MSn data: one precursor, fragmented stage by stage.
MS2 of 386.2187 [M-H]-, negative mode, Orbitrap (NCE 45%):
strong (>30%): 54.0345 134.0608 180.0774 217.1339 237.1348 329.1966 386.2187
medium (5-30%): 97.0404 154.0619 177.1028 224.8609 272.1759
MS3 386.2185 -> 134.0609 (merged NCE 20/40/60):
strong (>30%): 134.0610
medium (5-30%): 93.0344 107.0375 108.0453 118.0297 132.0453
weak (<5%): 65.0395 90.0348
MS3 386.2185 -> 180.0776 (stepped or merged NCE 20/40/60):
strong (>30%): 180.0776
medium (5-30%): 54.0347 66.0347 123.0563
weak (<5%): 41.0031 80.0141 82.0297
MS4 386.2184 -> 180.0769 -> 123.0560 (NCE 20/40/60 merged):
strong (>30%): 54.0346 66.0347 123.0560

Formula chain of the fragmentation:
C20H28N5O3- -(C12H20N4O2)-> C8H8NO-
C20H28N5O3- -(C12H18N2O)-> C8H10N3O2- -(C2H3NO)-> C6H7N2O-
1. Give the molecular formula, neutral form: C20H29N5O3
2. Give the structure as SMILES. COc1ccccc1N1CCN(CCCNc2cc(=O)n(C)c(=O)n2C)CC1
3. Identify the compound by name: urapidil
